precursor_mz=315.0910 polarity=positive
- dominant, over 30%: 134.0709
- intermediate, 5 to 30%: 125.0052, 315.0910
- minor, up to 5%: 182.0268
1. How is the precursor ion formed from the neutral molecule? [M+H]+
2. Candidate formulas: C15H14N4O2S (-0.1 ppm), C11H17ClF2N2O4 (-2.4 ppm), C14H18O6S (+4.2 ppm); 30 CHNOPSFCl formulas within 5 ppm
3. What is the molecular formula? C15H14N4O2S
4. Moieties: amide, benzene ring, thiophene, imidazole
5. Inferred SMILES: Cc1ccsc1C(=O)NCC(=O)Nc1nc2ccccc2[nH]1
6. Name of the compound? N-(1H-1,3-BENZODIAZOL-2-YL)-2-[(3-METHYLTHIOPHEN-2-YL)FORMAMIDO]ACETAMIDE
7. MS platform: Orbitrap ID-X
8. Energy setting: NCE 20
